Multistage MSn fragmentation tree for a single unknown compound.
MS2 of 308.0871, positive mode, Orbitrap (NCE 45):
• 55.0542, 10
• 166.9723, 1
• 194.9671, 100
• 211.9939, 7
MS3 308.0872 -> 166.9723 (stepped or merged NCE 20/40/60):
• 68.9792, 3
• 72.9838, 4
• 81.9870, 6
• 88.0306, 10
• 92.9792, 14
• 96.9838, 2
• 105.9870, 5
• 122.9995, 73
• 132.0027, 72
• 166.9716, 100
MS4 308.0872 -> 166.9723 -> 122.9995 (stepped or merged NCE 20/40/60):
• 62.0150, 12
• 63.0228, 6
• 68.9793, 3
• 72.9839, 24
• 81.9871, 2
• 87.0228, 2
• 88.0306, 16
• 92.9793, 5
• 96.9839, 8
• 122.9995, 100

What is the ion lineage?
C16H19ClNOS+ -(C8H15NO)-> C8H4ClS+ -(CS)-> C7H4Cl+
1. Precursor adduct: [M+H]+
2. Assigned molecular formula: C16H18ClNOS
3. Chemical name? 1-[(3-chloro-1-benzothien-2-yl)carbonyl]-2,6-dimethylpiperidine
4. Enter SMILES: CC1CCCC(C)N1C(=O)c1sc2ccccc2c1Cl
